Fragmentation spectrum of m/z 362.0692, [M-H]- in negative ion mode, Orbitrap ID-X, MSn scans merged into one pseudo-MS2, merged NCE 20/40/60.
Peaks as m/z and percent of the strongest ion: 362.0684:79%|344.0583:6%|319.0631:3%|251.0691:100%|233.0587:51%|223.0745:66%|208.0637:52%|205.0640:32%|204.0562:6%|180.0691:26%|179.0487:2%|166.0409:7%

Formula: C20H14ClN3O2
Smiles: NC(=O)c1ccc2nc(-c3ccc(Oc4ccc(Cl)cc4)cc3)[nH]c2c1
